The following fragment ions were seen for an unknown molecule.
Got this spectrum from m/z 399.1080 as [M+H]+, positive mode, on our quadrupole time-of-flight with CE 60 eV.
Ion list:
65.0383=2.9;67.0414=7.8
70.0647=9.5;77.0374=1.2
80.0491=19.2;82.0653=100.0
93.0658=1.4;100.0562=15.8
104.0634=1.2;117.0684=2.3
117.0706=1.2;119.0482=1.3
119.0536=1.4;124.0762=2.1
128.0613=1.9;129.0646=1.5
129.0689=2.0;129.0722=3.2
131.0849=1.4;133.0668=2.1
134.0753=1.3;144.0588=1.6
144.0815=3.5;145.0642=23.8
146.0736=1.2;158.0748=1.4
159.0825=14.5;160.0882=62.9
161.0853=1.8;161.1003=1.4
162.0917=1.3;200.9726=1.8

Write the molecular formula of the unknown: C18H24BrFN2O2. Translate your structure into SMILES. COc1ccc(Br)cc1C1CCCN1C(=O)CC1CCNCC1F.
